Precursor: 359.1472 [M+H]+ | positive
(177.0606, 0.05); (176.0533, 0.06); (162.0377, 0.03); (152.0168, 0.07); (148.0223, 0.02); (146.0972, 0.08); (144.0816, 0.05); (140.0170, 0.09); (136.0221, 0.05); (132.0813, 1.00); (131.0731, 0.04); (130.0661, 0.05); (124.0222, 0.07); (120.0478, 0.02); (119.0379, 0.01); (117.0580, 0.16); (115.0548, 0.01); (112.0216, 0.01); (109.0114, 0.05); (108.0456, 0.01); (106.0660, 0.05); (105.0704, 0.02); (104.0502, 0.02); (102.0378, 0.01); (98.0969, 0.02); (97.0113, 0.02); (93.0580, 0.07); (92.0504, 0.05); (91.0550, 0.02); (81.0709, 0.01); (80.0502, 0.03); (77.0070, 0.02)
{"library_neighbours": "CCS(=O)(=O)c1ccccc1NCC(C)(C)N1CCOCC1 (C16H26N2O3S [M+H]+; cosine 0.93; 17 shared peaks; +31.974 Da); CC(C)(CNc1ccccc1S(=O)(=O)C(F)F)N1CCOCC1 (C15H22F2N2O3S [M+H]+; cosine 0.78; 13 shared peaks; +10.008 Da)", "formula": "C16H26N2O3S2", "fragments": "152.0168 C7H6NOS+; 146.0972 C10H12N+; 140.0170 C6H6NOS+; 124.0222 C6H6NS+; 93.0580 C6H7N+", "rdbe": "5", "groups": "sulfone; tertiary amine; aniline nitrogen; benzene ring", "smiles": "C1CN(C(C)(C)CNc2ccccc2S(=O)(=O)CC)CCS1=O", "name": "4-(1-{[2-(ethanesulfonyl)phenyl]amino}-2-methylpropan-2-yl)-1lambda4-thiomorpholin-1-one", "instrument": "Bruker timsTOF Pro 2", "collision_energy": "60 eV", "ccs": "176.5"}
